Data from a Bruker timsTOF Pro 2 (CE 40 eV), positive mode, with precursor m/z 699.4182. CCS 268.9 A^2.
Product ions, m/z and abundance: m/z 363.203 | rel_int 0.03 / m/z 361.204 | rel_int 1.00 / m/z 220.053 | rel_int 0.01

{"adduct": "[2M+Na]+", "precursor_ion": "C34H60N8NaO2S2+", "fragments": "361.204 C17H30N4NaOS+", "formula": "C17H30N4OS", "rdbe": "5", "groups": "urea", "smiles": "c1(C(C)(C)C)nnc(CNC(=O)N(C)C(C)C2CCCCC2)s1"}
